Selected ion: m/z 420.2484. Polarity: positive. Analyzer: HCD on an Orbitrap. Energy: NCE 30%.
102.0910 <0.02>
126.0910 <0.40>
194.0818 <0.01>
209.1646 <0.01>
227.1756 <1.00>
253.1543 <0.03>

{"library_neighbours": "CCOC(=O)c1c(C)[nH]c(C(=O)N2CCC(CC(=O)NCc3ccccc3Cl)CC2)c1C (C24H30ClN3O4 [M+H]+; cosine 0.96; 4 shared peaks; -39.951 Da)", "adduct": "[M+H]+", "neutral_mass": "419.2420", "candidate_formulas": "C16H34N7O4P (+0.3 ppm), C19H37ClF3NO3 (-0.7 ppm), C22H33N3O5 (-2.1 ppm), C17H37Cl2F2N5 (+4.1 ppm); 35 CHNOPSFCl formulas within 5 ppm", "formula": "C22H33N3O5", "fragments": "227.1756 C12H23N2O2+; 126.0910 C7H12NO+", "smiles": "CCOC(=O)c1c(C)[nH]c(C(=O)N2CCC(CC(=O)NCC3CCCO3)CC2)c1C"}
